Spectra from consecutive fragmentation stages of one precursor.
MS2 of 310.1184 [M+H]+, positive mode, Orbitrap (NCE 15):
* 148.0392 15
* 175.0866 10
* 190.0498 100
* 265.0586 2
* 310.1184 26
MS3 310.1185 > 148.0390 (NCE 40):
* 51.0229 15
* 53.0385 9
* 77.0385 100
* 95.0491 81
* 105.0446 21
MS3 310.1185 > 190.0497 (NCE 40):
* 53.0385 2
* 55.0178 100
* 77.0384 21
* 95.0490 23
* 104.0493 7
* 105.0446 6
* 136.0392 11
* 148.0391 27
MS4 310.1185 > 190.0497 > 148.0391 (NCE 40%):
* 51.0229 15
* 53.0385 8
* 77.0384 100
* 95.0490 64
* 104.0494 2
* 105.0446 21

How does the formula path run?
C17H16N3O3+ -(C9H10N2O)-> C8H6NO2+
C17H16N3O3+ -(C7H8N2)-> C10H8NO3+ -(C2H2O)-> C8H6NO2+
Identify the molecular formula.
C17H15N3O3
Deduced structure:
c12ccccc1n(CCC(=O)NN=Cc1ccccc1)c(=O)o2
